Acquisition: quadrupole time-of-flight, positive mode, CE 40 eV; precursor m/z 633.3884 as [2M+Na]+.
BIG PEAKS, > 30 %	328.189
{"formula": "C18H27NO3"}
